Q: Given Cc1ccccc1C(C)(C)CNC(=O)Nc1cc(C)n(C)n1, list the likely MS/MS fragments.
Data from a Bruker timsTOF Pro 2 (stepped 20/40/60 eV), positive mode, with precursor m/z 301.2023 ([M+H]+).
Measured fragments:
77.039, 5 "C6H5+" | 79.055, 5 "C6H7+" | 103.055, 5 | 105.071, 73 | 110.072, 8 "C5H8N3+" | 112.088, 14 "C5H10N3+" | 119.087, 5 "C9H11+" | 138.067, 100 "C6H8N3O+" | 147.117, 10 "C11H15+" | 155.094, 51 "C6H11N4O+" | 209.140, 6 "C10H17N4O+" | 301.203, 98 "C17H25N4O+".
